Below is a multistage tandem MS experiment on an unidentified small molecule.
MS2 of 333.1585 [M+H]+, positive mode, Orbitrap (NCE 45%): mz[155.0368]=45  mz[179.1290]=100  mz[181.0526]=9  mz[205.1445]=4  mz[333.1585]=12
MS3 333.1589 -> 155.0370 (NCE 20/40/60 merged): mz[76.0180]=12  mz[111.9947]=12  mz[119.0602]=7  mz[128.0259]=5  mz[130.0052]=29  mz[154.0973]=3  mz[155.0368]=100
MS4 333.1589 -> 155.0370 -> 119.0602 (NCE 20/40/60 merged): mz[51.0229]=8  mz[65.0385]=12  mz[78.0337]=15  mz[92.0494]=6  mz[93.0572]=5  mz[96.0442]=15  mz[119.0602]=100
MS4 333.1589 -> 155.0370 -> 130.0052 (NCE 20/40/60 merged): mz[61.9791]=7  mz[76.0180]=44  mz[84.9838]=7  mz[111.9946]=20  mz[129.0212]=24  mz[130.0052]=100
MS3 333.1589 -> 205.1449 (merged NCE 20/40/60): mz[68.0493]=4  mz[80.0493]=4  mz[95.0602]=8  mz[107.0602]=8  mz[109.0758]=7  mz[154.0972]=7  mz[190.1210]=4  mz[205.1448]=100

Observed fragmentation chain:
C16H22ClN6+ -(C9H14N4)-> C7H8ClN2+ -(ClH)-> C7H7N2+
C16H22ClN6+ -(C5H5ClN2)-> C11H17N4+
What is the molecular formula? C16H21ClN6
What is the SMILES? Cc1cc(N(C)C)nc(N2CCN(c3ccc(Cl)cn3)CC2)n1
